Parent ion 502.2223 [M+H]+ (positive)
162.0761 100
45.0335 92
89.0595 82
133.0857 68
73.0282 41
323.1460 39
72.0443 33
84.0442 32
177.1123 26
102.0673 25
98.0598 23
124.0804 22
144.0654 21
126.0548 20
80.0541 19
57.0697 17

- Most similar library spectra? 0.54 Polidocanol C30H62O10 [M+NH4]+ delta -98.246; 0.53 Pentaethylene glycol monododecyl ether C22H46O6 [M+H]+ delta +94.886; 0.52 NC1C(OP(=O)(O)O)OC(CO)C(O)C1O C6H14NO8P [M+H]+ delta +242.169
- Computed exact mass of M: 501.2170
- Which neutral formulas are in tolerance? C18H38Cl2N7O3P (-0.1 ppm), C16H34ClFN9O4P (+1.3 ppm), C21H39ClF2N3O2PS (-1.4 ppm), C18H35N3O13 (-3.9 ppm), C23H36NO9P (+4.5 ppm); 122 CHNOPSFCl formulas within 5 ppm
- Provide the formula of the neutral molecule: C18H35N3O13
- What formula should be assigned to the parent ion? C18H36N3O13+
- What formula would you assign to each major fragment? 162.0761 C6H12NO4+; 89.0595 C4H9O2+; 45.0335 C2H5O+
- Predicted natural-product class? Carbohydrates > Polyols
- Inferred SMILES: NC1C(OC2C(CO)OC(OC3C(CO)OC(O)C(N)C3O)C(N)C2O)OC(CO)C(O)C1O
- What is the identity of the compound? D-Glucosaminide
- Instrument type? Orbitrap ID-X, MSn scans merged into one pseudo-MS2
- Energy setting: stepped or merged NCE 15/20/40/60
